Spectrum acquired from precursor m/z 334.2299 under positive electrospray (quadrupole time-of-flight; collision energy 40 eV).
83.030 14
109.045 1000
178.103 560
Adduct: [M+H]+
Neutral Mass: 333.2216
Formula: C19H28FN3O
Fragments: 178.103 C11H13FN+; 109.045 C7H6F+
Smiles: CC(N)C1CCCN(C(=O)C2CCCN2Cc2ccc(F)cc2)C1
